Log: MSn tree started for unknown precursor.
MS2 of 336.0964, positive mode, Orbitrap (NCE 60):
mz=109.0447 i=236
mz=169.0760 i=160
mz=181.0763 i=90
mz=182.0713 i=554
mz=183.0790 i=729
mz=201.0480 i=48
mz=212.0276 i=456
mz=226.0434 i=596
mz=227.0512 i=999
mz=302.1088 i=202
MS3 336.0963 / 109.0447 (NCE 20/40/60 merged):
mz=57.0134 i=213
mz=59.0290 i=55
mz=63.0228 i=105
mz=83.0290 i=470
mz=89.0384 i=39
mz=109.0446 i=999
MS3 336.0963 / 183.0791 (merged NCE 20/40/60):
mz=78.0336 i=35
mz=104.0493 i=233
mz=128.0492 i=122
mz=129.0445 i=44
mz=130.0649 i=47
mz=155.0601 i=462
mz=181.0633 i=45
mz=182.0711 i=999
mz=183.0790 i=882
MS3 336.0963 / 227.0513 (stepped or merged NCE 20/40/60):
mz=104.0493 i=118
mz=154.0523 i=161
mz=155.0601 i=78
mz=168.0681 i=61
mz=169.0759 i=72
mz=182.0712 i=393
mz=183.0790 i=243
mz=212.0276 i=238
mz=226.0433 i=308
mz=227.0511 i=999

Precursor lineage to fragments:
C19H15FN3S+, minus C12H9N3S gives C7H6F+
C19H15FN3S+, minus C7H6F gives C12H9N3S+
adduct: [M+H]+
formula: C19H14FN3S
smiles: Cc1cc(-c2cccnc2)c(C#N)c(SCc2cccc(F)c2)n1
